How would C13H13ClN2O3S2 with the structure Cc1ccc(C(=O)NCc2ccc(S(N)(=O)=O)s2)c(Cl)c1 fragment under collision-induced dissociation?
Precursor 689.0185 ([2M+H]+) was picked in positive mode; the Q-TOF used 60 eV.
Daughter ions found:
#M/Z	RelativeIntensity (%)
153.011	100
175.984	57
112.022	40
89.039	4
113.006	4
CCS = 233.9
